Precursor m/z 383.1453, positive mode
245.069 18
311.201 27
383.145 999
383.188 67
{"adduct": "[M+Na]+", "formula": "C20H24O6", "instrument": "Orbitrap ID-X", "collision_energy": "stepped or merged NCE 20/30/60"}
